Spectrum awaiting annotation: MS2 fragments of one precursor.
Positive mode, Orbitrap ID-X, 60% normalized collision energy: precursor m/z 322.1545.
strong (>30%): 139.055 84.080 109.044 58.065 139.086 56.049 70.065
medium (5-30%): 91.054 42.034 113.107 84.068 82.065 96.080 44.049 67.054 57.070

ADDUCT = [M+H]+
NEUTRAL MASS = 321.1489
PRECURSOR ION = C16H21FN3O3+
FRAGMENTS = 139.086 C7H11N2O+; 139.055 C8H8FO+; 109.044 C7H6F+; 84.080 C5H10N+; 58.065 C3H8N+
DIAGNOSTIC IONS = 109.044 = fluorobenzyl, 91.054 = benzyl/tropylium
FORMULA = C16H20FN3O3
RDBE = 8
GROUPS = lactam; methoxy; urea; benzene ring; piperazine; aryl fluoride
NAME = 4-cyclopropyl-N-[(3-fluoro-5-methoxyphenyl)methyl]-3-oxopiperazine-1-carboxamide
SMILES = COc1cc(F)cc(CNC(=O)N2CCN(C3CC3)C(=O)C2)c1
